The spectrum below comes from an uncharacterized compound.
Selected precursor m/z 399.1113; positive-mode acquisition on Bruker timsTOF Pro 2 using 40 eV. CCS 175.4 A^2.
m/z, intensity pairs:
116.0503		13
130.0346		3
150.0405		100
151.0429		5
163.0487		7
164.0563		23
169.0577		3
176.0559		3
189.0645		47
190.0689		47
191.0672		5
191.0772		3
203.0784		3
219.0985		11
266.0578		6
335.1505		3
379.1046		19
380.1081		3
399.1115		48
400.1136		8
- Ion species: [M+H]+
- MONOISOTOPIC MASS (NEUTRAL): 398.1024
- Give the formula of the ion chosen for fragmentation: C17H18F3N4O2S+
- Annotated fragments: 379.1046 C17H17F2N4O2S+, 266.0578 C9H11F3N3OS+, 190.0689 C11H12NS+, 189.0645 C8H8F3N2+, 169.0577 C8H7F2N2+, 163.0487 C6H6F3N2+
- Can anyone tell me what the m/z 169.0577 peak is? C8H7F2N2+
- What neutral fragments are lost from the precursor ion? FH (hydrogen fluoride) to 379.1046
- Provide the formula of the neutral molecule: C17H17F3N4O2S
- What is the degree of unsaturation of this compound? 10
- What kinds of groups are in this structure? nitrile, sulfonamide, benzene ring, imidazole, trifluoromethyl
- What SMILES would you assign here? N#Cc1cccc(CS(=O)(=O)NCC2CCc3nc(C(F)(F)F)cn3C2)c1
